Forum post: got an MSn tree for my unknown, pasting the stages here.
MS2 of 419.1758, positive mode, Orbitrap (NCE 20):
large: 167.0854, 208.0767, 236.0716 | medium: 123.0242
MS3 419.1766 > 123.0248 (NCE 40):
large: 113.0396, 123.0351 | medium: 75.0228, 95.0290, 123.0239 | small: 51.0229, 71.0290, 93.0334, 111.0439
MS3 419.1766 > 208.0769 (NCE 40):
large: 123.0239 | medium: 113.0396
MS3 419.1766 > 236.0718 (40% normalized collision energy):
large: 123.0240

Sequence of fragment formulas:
C25H24FN2O3+ -(C18H20N2O2)-> C7H4FO+
C25H24FN2O3+ -(C14H13NO)-> C11H11FNO2+
C25H24FN2O3+ -(C13H13N)-> C12H11FNO3+
ADDUCT	[M+H]+
FORMULA	C25H23FN2O3
SMILES	O=C(c1ccc(F)cc1)N1CC(O)CC1C(=O)NCc1ccc(-c2ccccc2)cc1
